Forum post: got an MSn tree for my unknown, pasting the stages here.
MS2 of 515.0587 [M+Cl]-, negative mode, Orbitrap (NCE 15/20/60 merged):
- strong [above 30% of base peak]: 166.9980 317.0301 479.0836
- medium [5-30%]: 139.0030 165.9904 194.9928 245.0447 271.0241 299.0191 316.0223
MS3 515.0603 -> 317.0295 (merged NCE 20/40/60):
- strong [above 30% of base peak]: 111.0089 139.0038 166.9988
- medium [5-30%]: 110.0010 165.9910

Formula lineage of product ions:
C21H20ClO13- -(C6H11ClO5)-> C15H9O8-
formula	C21H20O13
class	Phenylpropanoids and polyketides / Flavonoids
np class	Shikimates and Phenylpropanoids / Flavonoids / Flavonols
smiles	O=c1c(O)c(-c2ccc(O)c(O)c2)oc2c(OC3OC(CO)C(O)C(O)C3O)c(O)cc(O)c12
name	Gossypin
